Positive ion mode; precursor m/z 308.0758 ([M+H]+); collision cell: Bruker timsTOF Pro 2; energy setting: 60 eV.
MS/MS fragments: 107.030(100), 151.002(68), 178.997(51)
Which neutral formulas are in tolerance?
C14H13NO7 (-2.2 ppm), C15H14FNO3S (+2.2 ppm), C9H10N9O2P (-3.2 ppm), C10H15ClFN5OS (+5.0 ppm), C13H14ClN5S (+8.7 ppm); 58 CHNOPSFCl formulas within 10 ppm
Give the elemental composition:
C15H14FNO3S
Which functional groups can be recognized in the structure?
carboxylic acid, amide, benzene ring, piperidine, thiophene, aryl fluoride
Molecular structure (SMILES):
O=C(O)C1CCCN(C(=O)c2cc3cc(F)ccc3s2)C1
